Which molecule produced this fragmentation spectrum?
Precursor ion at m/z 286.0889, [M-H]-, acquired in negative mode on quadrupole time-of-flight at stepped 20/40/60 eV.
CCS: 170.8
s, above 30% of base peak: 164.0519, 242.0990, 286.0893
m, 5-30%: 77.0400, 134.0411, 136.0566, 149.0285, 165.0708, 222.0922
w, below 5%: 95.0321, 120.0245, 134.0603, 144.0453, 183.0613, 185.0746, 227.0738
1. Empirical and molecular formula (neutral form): C16H14FNO3
2. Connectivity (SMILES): CN(Cc1ccc(F)cc1)C(=O)c1cccc(C(=O)O)c1
